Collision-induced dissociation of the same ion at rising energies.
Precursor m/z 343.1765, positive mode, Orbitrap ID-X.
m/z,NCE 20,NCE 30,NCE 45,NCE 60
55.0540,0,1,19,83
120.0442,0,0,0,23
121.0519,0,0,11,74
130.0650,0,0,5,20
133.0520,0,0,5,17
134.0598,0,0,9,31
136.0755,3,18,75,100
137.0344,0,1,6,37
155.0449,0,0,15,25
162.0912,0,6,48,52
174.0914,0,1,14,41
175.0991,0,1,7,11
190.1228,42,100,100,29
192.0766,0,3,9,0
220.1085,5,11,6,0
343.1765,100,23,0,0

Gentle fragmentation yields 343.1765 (C18H23N4O3+) as the main ion, while stronger fragmentation makes 136.0755 (C8H10NO+) the main ion.
Q: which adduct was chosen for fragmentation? [M+H]+
Formula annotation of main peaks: 220.1085 C11H14N3O2+; 190.1228 C12H16NO+; 175.0991 C11H13NO+; 174.0914 C11H12NO+; 162.0912 C10H12NO+; 137.0344 C6H5N2O2+; 136.0755 C8H10NO+; 134.0598 C8H8NO+
Formula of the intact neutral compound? C18H22N4O3
Best-matching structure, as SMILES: COc1ccccc1N1CCC(NC(=O)c2ccc(=O)n(C)n2)CC1
